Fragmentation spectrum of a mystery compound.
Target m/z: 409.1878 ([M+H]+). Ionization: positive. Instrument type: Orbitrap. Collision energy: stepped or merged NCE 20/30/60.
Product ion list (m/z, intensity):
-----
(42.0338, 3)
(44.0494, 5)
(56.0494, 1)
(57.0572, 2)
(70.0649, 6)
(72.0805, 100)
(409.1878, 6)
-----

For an [M+H]+ ion, the uncharged species has mass 409.1878 - 1.0073 = 408.1805 Da.
Of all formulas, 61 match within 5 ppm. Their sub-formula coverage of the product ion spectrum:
C15H21F5N8 -1.0 ppm, 100%
C23H20N8 -1.4 ppm, 100%
C22H24N4O4 +1.9 ppm, 100%
C25H23F3N2 -2.0 ppm, 100%
NOTE: C22H24N4O4 and C23H20N8 tie on coverage -> reporting C22H24N4O4 (+1.9 ppm, RDBE 13)
Fragment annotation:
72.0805 C4H10N+, loss of C18H15N3O4
70.0649 C4H8N+, loss of C18H17N3O4
44.0494 C2H6N+, loss of C20H19N3O4
Cleaved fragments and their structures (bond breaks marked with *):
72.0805 *CCN(C)C
70.0649 *CCN(C)C
All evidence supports C22H24N4O4 with the connectivity CN(C)CCOc1cc(-c2cn[nH]c2)ccc1NC(=O)C1COc2ccccc2O1.
